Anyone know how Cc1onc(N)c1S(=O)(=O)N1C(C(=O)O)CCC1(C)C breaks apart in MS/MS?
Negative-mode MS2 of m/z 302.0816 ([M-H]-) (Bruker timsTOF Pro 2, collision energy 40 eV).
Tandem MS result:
```text
64.9691 2
96.0322 3
97.0407 100
111.0200 7
142.0870 4
161.0026 34
```
